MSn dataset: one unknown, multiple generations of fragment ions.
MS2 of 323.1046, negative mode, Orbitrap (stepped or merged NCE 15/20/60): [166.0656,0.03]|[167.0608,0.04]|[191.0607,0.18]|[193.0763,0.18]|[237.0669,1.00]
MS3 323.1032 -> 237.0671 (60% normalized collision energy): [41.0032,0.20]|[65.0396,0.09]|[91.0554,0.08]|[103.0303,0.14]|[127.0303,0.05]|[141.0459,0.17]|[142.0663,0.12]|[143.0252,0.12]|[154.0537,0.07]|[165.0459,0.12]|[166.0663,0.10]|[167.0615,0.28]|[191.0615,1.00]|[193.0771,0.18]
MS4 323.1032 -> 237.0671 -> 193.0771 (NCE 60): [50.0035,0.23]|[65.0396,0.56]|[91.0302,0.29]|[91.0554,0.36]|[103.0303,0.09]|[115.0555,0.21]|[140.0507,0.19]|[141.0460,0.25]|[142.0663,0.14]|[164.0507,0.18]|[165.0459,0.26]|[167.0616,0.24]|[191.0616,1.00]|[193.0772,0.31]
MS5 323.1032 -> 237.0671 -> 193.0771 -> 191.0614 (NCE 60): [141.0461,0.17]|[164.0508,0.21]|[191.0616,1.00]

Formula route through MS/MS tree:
C18H15N2O4- -(C4H6O2)-> C14H9N2O2- -(CO2)-> C13H9N2- -(H2)-> C13H7N2-
Adduct: [M-H]-
Formula: C18H16N2O4
Smiles: CC(C)(Oc1cc2c(cc1-c1cncc(C#N)c1)CCO2)C(=O)O
